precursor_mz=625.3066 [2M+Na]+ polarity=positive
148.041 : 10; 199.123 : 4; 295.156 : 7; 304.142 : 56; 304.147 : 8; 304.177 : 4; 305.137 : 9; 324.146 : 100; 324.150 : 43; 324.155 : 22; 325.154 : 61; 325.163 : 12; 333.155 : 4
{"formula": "C17H20FN3O", "smiles": "Cc1n[nH]c(C)c1CC(=O)N1CCC(F)(c2ccccc2)C1", "name": "2-(3,5-dimethyl-1H-pyrazol-4-yl)-1-(3-fluoro-3-phenylpyrrolidin-1-yl)ethan-1-one", "instrument": "Bruker timsTOF Pro 2", "collision_energy": "stepped 20/40/60 eV", "ccs": "258.3"}
